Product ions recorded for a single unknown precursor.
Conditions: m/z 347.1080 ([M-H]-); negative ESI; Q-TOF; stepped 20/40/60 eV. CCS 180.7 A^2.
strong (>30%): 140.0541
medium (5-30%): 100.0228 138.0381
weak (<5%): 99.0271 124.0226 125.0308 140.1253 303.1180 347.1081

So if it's [M-H]-, the molecule itself is 347.1080 + 1.0073 = 348.1153 Da.
95 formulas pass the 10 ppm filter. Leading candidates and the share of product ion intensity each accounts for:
C10H20N8O2S2 +0.6 ppm, 99%
C12H15F3N6O3 -1.4 ppm, 99%
C15H14F2N6O2 +1.9 ppm, 99%
C11H19F3N2O7 +2.4 ppm, 99%
C17H20N2O4S +2.6 ppm, 99%
No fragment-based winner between C17H20N2O4S and C10H20N8O2S2; C17H20N2O4S is assigned (+2.6 ppm, RDBE 9).
Explained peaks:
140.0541 C7H10NS-, loss of C10H9NO4
138.0381 C7H8NS-, loss of C10H11NO4
124.0226 C6H6NS-, loss of C11H13NO4
100.0228 C4H6NS-, loss of C13H13NO4
Product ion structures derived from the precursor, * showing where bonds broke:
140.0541 *Cc1csc(C(C)C)n1
138.0381 *Cc1csc(C(C)C)n1
124.0226 *c1csc(C(C)C)n1
100.0228 *Cc1csc(*)n1
We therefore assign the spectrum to C(=O)(Cc1csc(C(C)C)n1)NCc1ccc(OC)c(C(=O)O)c1, a compound of formula C17H20N2O4S.
